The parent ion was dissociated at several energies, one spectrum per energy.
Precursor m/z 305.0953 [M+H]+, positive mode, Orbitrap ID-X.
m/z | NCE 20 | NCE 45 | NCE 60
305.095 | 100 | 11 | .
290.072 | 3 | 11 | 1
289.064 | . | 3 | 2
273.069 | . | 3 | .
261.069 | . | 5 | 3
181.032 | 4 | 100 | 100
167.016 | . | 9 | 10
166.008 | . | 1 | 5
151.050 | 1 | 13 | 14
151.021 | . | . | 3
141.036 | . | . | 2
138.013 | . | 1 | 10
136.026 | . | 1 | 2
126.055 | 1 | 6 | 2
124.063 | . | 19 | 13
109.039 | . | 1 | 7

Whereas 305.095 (C15H17N2O3S+) is the most intense fragment under gentle conditions, 181.032 (C9H9O2S+) prevails under harsh ones.
{"fragments": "290.072 C14H14N2O3S+; 181.032 C9H9O2S+; 151.050 C7H7N2O2+; 124.063 C6H8N2O+", "formula": "C15H16N2O3S", "smiles": "COc1ccc(NC(=O)c2ccc(SC)cc2OC)cn1", "name": "2-methoxy-N-(6-methoxy-3-pyridinyl)-4-(methylsulfanyl)benzamide"}
